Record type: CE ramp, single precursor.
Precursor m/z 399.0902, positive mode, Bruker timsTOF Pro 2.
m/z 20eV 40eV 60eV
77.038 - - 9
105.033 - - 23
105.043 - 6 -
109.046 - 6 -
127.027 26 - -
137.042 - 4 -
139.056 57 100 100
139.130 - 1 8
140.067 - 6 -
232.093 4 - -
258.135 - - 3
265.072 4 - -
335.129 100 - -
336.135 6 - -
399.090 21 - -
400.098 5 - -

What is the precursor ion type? [M+Na]+. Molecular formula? C17H17FN4O3S. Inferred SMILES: CCn1c(-c2ccccn2)nnc1S(=O)(=O)Cc1ccc(OC)c(F)c1.
